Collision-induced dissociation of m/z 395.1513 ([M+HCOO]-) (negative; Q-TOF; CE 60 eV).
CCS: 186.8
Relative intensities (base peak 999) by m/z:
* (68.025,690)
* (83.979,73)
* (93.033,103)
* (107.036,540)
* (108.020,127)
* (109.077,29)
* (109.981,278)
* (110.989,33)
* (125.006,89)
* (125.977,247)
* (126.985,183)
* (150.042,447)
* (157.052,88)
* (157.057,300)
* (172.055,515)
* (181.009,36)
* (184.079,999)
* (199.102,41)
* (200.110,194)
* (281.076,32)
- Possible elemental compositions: C19H23FO5 (+0.4 ppm), C15H22N6O2S (+1.7 ppm), C12H20F6N4O (-3.0 ppm), C11H26Cl2F2N6 (-9.5 ppm); 69 CHNOPSFCl formulas within 10 ppm
- Suggest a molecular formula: C15H22N6O2S
- Can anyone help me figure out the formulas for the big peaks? 200.110 C10H18NOS-; 184.079 C9H14NOS-; 172.055 C6H10N3OS-; 150.042 C5H4N5O-; 68.025 C2H2N3-
- Any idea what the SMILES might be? CC(C)C(Sc1nnc(Cn2cncn2)o1)C(=O)NC1CCCC1
